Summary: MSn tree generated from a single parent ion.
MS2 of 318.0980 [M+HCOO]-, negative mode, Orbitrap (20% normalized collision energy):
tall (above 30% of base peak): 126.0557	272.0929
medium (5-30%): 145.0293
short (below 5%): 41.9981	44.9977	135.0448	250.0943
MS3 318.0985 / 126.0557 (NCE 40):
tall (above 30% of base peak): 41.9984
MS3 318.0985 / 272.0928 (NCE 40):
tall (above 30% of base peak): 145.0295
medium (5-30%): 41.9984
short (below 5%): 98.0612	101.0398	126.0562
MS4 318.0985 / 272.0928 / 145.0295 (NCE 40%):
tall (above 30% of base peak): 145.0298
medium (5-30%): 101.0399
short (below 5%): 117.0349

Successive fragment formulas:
C16H16NO6-, minus C10H8O4 gives C6H8NO2-
C16H16NO6-, minus CH2O2 gives C15H14NO4-, minus C6H9NO2 gives C9H5O2-
Formula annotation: C15H15NO4
Give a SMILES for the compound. O=C(NCC1(O)CCC1)c1cc(=O)c2ccccc2o1
